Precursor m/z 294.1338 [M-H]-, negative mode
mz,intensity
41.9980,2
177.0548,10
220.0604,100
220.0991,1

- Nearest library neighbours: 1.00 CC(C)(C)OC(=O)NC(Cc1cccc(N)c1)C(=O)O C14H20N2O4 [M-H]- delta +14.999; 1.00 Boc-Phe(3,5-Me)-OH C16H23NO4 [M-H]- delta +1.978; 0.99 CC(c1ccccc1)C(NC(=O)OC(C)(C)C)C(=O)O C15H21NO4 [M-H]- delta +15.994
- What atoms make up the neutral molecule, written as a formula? C15H21NO5
- Compound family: Carboxylic acids and derivatives
- So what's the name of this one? Boc-3-Methoxy-L-Phenylalanine
- Predicted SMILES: COc1cccc(CC(NC(=O)OC(C)(C)C)C(=O)O)c1
- Instrument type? Orbitrap ID-X
- Which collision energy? NCE 15
